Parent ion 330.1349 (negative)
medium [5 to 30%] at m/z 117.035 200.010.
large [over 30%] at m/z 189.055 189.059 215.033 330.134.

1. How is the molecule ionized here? [M-H]-
2. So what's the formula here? C18H21NO5
3. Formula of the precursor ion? C18H20NO5-
4. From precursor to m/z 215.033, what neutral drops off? C6H13NO
5. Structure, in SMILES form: COc1ccc2c(CC(=O)N3CC(C)OC(C)C3)cc(=O)oc2c1
6. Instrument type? Bruker timsTOF Pro 2
7. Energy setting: stepped 20/40/60 eV
8. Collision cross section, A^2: 186.4
